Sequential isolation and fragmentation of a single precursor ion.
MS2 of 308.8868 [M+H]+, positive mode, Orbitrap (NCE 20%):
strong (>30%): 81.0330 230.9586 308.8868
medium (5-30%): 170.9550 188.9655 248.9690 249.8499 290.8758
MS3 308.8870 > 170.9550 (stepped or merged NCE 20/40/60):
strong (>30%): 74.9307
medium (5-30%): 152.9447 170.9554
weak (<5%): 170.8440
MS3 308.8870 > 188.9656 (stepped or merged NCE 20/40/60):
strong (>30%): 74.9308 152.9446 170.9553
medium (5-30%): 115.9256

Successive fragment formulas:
C7H7Br2N2O2+ -(C2H3BrO2)-> C5H4BrN2+
C7H7Br2N2O2+ -(C2HBrO)-> C5H6BrN2O+
formula	C7H6Br2N2O2
class	Organic acids and derivatives > Carboxylic acids and derivatives
name	6,7-dibromo-4-hydroxy-1H,2H,3H,4H-pyrrolo[1,2-a]pyrazin-1-one
smiles	N1CC(O)n2c(cc(Br)c2Br)C1=O
reported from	Agelas dendromorpha, Agelas cervicornis
